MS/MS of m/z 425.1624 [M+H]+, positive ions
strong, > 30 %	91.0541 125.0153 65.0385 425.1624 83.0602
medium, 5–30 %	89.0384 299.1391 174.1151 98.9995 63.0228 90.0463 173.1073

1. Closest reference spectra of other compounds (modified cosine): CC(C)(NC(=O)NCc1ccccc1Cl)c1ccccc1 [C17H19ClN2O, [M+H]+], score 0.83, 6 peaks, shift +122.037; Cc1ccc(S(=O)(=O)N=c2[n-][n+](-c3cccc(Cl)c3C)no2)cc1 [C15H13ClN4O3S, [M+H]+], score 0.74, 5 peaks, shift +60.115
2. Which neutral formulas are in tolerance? C24H25ClN2O3 (-0.6 ppm), C14H31ClF2N4O2S2 (+1.5 ppm), C18H28F3N2O2PS (-2.4 ppm), C18H25F4N2O3P (+2.9 ppm); 96 CHNOPSFCl formulas within 5 ppm
3. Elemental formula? C24H25ClN2O3
4. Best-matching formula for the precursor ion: C24H26ClN2O3+
5. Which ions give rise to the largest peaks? 299.1391 C17H19N2O3+, 174.1151 C11H14N2+, 125.0153 C7H6Cl+, 91.0541 C7H7+, 89.0384 C7H5+, 83.0602 C4H7N2+, 65.0385 C5H5+, 63.0228 C5H3+
6. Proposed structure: c1ccc(COc2coc(CN3CCN(Cc4ccccc4)CC3)cc2=O)cc1Cl
7. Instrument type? Orbitrap ID-X, MSn scans merged into one pseudo-MS2
8. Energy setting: merged NCE 20/30/40/60
